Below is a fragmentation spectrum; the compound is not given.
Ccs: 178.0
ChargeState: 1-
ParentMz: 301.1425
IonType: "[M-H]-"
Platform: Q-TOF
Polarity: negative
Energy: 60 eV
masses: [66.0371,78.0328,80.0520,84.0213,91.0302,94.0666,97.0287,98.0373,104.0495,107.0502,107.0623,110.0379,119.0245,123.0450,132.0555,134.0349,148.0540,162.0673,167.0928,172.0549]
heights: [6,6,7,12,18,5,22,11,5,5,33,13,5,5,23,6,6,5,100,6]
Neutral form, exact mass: 302.1491. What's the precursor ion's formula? C14H17N6O2-. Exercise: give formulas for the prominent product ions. 167.0928 C7H11N4O-, 132.0555 C7H6N3-, 110.0379 C4H4N3O-, 107.0623 C6H7N2-, 98.0373 C3H4N3O-, 91.0302 C5H3N2-, 84.0213 C2H2N3O-, 80.0520 C5H6N-. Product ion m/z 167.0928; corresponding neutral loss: C7H6N2O. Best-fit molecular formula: C14H18N6O2. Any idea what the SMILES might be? CNc1ccc(C(=O)N2CCCCC2c2nc(=O)[nH][nH]2)cn1. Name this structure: 5-{1-[6-(methylamino)pyridine-3-carbonyl]piperidin-2-yl}-2,3-dihydro-1H-1,2,4-triazol-3-one.
